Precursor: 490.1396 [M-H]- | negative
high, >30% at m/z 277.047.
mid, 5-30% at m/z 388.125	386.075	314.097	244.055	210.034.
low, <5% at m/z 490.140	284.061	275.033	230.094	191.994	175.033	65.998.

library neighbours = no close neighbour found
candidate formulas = C22H24ClF2N7S (-0.4 ppm), C18H23F2N5O9 (+1.0 ppm), C25H25N5O2S2 (+3.9 ppm), C21H29Cl2F2N5S (-4.1 ppm); 178 CHNOPSFCl formulas within 5 ppm
formula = C25H25N5O2S2
smiles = CCC(Sc1nc(=O)cc(N)n1CCc1ccccc1)C(=O)Nc1nc(-c2ccccc2)cs1
instrument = Orbitrap ID-X
collision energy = NCE 15
